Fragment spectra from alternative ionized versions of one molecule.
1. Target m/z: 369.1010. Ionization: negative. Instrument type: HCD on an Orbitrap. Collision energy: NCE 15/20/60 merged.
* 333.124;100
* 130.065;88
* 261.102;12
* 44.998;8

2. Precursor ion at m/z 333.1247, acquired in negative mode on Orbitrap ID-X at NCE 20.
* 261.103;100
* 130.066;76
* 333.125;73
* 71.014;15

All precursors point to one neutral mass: 334.1316 from 369.1010 as [M+Cl]-; 334.1320 from 333.1247 as [M-H]-.
{"formula": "C20H18N2O3", "fragments": "from the [M-H]- precursor, 261.103 C17H13N2O-, 130.066 C9H8N-, 71.014 C3H3O2-", "smiles": "c1cccc2c(C3c4ccccc4C(=O)N3CCC(=O)O)c(C)[nH]c12"}
